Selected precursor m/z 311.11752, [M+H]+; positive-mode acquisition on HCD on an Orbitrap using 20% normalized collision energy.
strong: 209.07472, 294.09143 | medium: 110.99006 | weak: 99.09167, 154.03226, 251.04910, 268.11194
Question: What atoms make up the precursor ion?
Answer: C13H19N4O3S+
Question: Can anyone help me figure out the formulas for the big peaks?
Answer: 294.09143 C13H16N3O3S+, 209.07472 C10H13N2OS+, 110.99006 C5H3OS+
Question: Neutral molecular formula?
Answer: C13H18N4O3S
Question: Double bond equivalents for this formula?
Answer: 7
Question: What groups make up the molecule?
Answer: amide, tertiary amine, urea, piperazine, thiophene
Question: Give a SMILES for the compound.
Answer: NC(=O)NC(=O)CCN1CCN(C(=O)c2ccsc2)CC1
